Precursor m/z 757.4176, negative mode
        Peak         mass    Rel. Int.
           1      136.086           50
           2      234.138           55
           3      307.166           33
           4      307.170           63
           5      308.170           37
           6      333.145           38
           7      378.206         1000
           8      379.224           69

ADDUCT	[2M-H]-
FORMULA	C20H25N7O
FRAGMENTS	378.206 C20H24N7O-; 333.145 C18H17N6O-; 307.166 C17H19N6-; 234.138 C11H16N5O-
SMILES	CCNC(=O)Nc1c[nH]nc1C1CCCN(c2ncnc3ccc(C)cc23)C1
INSTRUMENT	Bruker timsTOF Pro 2
COLLISION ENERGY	20/40/60 eV combined
CCS	269.1
